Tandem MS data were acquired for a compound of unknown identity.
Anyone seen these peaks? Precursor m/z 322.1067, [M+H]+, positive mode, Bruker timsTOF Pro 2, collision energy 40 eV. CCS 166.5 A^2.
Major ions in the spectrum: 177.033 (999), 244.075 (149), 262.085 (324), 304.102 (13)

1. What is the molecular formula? C14H15F4NO3
2. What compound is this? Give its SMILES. COC(=O)C1CC(O)CN1Cc1cc(F)cc(C(F)(F)F)c1
3. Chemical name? methyl 1-{[3-fluoro-5-(trifluoromethyl)phenyl]methyl}-4-hydroxypyrrolidine-2-carboxylate
